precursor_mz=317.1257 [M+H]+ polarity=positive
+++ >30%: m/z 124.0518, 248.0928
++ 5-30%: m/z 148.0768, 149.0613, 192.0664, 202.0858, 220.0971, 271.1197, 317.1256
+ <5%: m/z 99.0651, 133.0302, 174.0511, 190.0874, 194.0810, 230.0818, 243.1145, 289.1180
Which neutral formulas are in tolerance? C12H23ClF2N2OS (-1.1 ppm), C12H25FO4S2 (+1.9 ppm), C14H24Cl2F2O (+3.8 ppm), C15H16N4O4 (+4.0 ppm); 52 CHNOPSFCl formulas within 10 ppm
What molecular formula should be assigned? C15H16N4O4
Which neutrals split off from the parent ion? CH2O2 (formic acid (or H2O + CO)) to 271.1197
Detected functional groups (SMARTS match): carboxylic acid; amide; benzene ring
Structure, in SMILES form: C1(C(=O)O)c2ccccc2OCCN1C(=O)CCn1ccnn1
State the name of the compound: 4-[3-(1H-1,2,3-triazol-1-yl)propanoyl]-2,3,4,5-tetrahydro-1,4-benzoxazepine-5-carboxylic acid
MS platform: Bruker timsTOF Pro 2
Energy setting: 20 eV
Collision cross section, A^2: 171.0
